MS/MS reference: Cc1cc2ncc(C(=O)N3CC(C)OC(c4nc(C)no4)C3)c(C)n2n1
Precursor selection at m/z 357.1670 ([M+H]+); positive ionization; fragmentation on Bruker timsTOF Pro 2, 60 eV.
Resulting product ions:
<Mz>66.0335 78.0340 81.0449 91.0543 92.0498 105.0451 106.0293 108.0561 117.0583 118.0646 119.0610 133.0401 146.0718 147.0559 174.0670</Mz>
<abundance>4 23 10 7 11 36 7 90 8 7 39 15 69 22 100</abundance>
